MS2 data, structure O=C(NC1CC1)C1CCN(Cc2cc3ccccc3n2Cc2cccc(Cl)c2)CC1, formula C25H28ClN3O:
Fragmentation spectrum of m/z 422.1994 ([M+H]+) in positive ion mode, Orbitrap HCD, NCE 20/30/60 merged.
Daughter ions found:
125.0150[70] [C7H6Cl+]|217.0886[24] [C16H11N+]|218.0962[755] [C16H12N+]|219.1039[493] [C16H13N+]|252.0569[23] [C16H11ClN+]|
254.0726[999] [C16H13ClN+]
